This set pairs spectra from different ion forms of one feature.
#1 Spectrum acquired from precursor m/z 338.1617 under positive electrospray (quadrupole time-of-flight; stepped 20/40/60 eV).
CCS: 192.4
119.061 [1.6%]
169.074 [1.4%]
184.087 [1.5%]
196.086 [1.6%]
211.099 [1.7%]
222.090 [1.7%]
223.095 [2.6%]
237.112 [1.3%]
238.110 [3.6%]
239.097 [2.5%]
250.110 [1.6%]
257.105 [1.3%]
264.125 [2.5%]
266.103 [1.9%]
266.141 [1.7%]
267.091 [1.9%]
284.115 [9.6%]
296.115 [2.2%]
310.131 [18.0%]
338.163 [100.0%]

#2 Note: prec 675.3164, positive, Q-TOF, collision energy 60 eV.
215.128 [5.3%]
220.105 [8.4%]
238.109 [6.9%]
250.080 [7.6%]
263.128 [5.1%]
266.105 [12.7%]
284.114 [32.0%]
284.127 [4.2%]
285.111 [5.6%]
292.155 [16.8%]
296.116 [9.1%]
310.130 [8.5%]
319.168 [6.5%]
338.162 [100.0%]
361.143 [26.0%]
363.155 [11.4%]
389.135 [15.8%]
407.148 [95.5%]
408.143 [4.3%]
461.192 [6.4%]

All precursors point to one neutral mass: 337.1544 from 338.1617 as [M+H]+; 337.1546 from 675.3164 as [2M+H]+.
FORMULA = C18H19N5O2
FRAGMENTS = from the [M+H]+ precursor, 310.131 C16H16N5O2+, 284.115 C14H14N5O2+, 238.110 C13H12N5+
SMILES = Cc1nn(C)c2nc(C=Cc3cnn(C4CCC4)c3)cc(C(=O)O)c12
